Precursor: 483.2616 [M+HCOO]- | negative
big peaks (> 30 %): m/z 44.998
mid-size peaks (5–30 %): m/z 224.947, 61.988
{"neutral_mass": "438.2631", "candidate_formulas": "C25H34N4O3 (+0.7 ppm), C20H34F4N4O2 (+3.7 ppm), C20H43ClN4S2 (+3.7 ppm), C23H31FN8 (-5.0 ppm); 37 CHNOPSFCl formulas within 5 ppm", "formula": "C25H34N4O3", "smiles": "CCCCN1CCN(C(=O)C2CC(=O)N(c3ccc4c(c3)CCN4C(=O)C3CC3)C2)CC1", "name": "4-(4-BUTYLPIPERAZINE-1-CARBONYL)-1-(1-CYCLOPROPANECARBONYL-2,3-DIHYDRO-1H-INDOL-5-YL)PYRROLIDIN-2-ONE", "instrument": "Orbitrap ID-X", "collision_energy": "NCE 20"}
